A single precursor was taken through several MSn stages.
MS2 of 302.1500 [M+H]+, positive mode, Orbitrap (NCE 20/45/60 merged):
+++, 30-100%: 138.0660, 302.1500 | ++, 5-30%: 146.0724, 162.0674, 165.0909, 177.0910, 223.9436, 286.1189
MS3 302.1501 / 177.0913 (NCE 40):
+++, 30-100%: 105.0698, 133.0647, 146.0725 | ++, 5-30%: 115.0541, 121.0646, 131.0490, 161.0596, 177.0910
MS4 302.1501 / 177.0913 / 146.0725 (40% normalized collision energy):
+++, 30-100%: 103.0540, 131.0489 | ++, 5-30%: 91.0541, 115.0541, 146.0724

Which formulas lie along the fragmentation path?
C16H20N3O3+, minus C5H7N3O gives C11H13O2+, minus CH3O gives C10H10O+
Formula: C16H19N3O3
Smiles: COc1cc(N2CCc3cc(OC)c(OC)cc3C2)ncn1
